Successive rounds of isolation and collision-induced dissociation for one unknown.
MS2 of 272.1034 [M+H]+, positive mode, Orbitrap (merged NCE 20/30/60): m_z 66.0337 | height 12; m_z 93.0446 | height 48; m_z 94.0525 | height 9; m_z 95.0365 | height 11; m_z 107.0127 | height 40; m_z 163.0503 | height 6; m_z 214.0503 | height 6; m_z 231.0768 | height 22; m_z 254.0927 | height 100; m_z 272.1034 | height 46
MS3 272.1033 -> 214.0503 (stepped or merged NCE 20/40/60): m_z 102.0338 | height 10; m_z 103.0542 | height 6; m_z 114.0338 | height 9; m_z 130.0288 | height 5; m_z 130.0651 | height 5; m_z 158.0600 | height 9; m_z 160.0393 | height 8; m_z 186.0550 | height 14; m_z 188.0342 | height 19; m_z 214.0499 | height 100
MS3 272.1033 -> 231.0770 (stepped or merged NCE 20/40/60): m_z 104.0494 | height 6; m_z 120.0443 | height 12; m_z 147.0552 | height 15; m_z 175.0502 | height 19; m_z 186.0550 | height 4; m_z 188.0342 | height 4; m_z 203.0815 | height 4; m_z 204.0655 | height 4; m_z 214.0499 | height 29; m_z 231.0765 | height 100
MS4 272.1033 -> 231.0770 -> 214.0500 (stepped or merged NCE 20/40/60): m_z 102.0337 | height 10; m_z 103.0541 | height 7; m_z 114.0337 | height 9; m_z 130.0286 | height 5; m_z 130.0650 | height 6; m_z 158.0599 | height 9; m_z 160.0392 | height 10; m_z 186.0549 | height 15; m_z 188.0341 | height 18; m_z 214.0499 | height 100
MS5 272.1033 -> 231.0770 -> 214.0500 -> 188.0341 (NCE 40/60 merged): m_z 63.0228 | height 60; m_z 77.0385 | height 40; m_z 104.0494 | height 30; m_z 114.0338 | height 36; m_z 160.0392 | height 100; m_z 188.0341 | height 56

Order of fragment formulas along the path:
C14H14N3O3+ -(C2H6N2)-> C12H8NO3+
C14H14N3O3+ -(C2H3N)-> C12H11N2O3+ -(H3N)-> C12H8NO3+ -(C2H2)-> C10H6NO3+
Formula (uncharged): C14H13N3O3. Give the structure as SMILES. Cc1nccc(C(=O)Nc2ccc3c(c2)OCCO3)n1.
